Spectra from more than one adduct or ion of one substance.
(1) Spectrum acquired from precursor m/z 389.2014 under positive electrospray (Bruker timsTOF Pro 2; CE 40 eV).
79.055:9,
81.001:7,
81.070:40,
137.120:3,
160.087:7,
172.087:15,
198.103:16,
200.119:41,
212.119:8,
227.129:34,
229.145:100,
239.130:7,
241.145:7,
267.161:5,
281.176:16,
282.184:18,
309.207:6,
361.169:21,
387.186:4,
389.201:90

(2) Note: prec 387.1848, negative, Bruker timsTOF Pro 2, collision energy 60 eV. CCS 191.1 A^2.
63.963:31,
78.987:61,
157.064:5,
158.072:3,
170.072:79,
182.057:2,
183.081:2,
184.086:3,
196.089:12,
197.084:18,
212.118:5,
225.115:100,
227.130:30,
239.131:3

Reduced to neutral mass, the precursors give 388.1941 from 389.2014 as [M+H]+; 388.1921 from 387.1848 as [M-H]-.
What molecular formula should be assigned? C20H28N4O2S. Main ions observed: from the [M+H]+ precursor, 361.169 C18H25N4O2S+; 229.145 C13H17N4+; 227.129 C13H15N4+; 200.119 C12H14N3+; 81.070 C6H9+. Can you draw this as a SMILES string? CS(=O)(=O)CC1(CN2CCCC(c3n[nH]c(-c4ccccc4)n3)C2)CCC1.
